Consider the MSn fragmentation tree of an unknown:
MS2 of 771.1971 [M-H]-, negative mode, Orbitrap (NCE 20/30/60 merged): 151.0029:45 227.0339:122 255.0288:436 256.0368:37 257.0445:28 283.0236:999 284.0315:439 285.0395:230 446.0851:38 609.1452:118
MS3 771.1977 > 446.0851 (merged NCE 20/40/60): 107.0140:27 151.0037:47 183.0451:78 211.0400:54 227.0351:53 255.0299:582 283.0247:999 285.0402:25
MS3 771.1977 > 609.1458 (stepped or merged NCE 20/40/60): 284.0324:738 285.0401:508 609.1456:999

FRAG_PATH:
C33H39O21- -(C12H21O10)-> C21H18O11-
C33H39O21- -(C6H10O5)-> C27H29O16-
formula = C33H40O21
np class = Shikimates and Phenylpropanoids / Flavonoids
name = Kaempferol 3-sophoroside-7-glucoside
smiles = O=c1c(OC2OC(CO)C(O)C(O)C2OC2OC(CO)C(O)C(O)C2O)c(-c2ccc(O)cc2)oc2cc(OC3OC(CO)C(O)C(O)C3O)cc(O)c12
